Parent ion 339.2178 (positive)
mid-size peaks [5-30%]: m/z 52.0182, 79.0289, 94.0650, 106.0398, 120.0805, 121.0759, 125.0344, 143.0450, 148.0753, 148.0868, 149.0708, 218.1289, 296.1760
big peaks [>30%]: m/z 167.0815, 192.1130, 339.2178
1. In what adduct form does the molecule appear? [M+H]+
2. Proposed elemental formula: C20H26N4O
3. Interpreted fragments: 218.1289 C12H16N3O+, 192.1130 C10H14N3O+, 149.0708 C8H9N2O+, 148.0868 C8H10N3+, 52.0182 C3H2N+
4. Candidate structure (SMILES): Cc1cccc(N2CCN(C(=O)c3cn4c(n3)CCCC4)CC2)c1C
5. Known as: 1-(2,3-DIMETHYLPHENYL)-4-{5H,6H,7H,8H-IMIDAZO[1,2-A]PYRIDINE-2-CARBONYL}PIPERAZINE
6. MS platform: Orbitrap ID-X, MSn scans merged into one pseudo-MS2
7. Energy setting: NCE 20/40/45/60 merged
